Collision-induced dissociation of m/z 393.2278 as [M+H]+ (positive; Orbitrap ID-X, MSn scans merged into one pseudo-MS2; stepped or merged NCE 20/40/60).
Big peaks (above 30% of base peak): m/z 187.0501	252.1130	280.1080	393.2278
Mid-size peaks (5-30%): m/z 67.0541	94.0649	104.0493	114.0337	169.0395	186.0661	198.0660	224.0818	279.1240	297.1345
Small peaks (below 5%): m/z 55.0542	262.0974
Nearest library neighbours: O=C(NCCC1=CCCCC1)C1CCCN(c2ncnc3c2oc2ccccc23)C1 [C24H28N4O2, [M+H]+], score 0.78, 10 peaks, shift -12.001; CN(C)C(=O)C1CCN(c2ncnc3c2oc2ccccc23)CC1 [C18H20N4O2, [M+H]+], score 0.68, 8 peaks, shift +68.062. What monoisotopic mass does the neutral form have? 392.2212. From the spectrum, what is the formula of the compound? C23H28N4O2. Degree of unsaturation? 12. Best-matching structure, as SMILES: C1C(C(=O)NC2CCCCCC2)CCCN1c1ncnc2c1oc1ccccc12.
